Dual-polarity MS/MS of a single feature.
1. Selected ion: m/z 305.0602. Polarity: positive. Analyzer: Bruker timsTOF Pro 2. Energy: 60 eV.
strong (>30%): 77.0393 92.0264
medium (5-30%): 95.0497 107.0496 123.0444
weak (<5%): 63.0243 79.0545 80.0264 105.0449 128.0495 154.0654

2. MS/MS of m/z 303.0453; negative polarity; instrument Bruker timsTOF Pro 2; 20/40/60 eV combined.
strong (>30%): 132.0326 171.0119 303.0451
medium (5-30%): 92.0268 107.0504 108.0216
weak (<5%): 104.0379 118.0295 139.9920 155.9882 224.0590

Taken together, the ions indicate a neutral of 304.0529 from 305.0602 as [M+H]+; 304.0526 from 303.0453 as [M-H]-.
formula: C14H12N2O4S
fragments: from the [M+H]+ precursor, 107.0496 C7H7O+; 95.0497 C6H7O+; 92.0264 C6H4O+; 77.0393 C6H5+; 63.0243 C5H3+
smiles: COc1ccc(S(=O)(=O)Nc2noc3ccccc23)cc1
